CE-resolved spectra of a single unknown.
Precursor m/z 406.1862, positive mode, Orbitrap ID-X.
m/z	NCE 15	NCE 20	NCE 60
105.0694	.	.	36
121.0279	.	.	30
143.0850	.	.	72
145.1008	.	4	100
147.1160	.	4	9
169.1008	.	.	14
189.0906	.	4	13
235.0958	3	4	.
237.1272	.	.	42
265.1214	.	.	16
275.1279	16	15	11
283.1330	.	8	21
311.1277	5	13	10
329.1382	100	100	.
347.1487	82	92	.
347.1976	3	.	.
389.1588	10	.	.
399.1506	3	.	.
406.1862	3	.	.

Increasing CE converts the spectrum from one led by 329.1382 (C19H21O5+) to one led by 145.1008 (C11H13+).
Precursor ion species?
[M+NH4]+
Fragmentation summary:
389.1588 C21H25O7+; 347.1487 C19H23O6+; 329.1382 C19H21O5+; 311.1277 C19H19O4+; 283.1330 C18H19O3+; 275.1279 C16H19O4+; 265.1214 C18H17O2+; 237.1272 C17H17O+
Composition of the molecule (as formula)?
C21H24O7
Which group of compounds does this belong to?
Organoheterocyclic compounds > Naphthopyrans
Connectivity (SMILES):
CC(=O)OC1CC2C(=O)OC(c3ccoc3)CC2(C)C2CC3CC(C(=O)O3)C12
Substance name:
8-epidiosbulbin E acetate
